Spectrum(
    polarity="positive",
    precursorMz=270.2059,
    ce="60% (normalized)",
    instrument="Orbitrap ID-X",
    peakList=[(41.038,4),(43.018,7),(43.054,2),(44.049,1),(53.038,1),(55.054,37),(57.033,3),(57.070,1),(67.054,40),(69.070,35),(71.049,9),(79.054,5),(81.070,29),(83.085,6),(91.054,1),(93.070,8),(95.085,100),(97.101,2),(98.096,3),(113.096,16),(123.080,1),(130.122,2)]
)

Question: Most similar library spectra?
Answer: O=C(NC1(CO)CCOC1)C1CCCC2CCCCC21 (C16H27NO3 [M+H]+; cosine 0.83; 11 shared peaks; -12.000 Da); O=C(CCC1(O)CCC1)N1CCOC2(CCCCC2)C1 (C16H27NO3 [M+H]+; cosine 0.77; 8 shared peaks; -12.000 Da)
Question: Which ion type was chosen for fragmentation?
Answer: [M+H]+
Question: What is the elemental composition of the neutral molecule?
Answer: C15H27NO3
Question: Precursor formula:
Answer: C15H28NO3+
Question: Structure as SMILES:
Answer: CC(NC(=O)CC1(O)CCCCC1)C1CCOCC1
